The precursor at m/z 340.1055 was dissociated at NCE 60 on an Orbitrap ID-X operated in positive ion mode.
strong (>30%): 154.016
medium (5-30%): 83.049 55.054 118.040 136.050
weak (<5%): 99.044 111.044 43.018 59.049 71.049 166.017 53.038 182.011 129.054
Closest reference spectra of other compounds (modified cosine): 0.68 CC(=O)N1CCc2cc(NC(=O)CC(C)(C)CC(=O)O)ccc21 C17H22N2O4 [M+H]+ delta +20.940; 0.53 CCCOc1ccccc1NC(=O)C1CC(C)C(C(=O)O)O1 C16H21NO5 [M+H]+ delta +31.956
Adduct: [M+H]+
Monoisotopic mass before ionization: 339.0986
Candidate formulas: C12H22Cl2F3NO2 (+0.8 ppm), C15H18ClN3O4 (-1.1 ppm), C9H19F2NO10 (+1.5 ppm); 37 CHNOPSFCl formulas within 5 ppm
Neutral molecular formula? C15H18ClN3O4
Output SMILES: CC1(C)OC2C(n3ccc4c(Cl)ncnc43)OC(CO)C2(C)O1
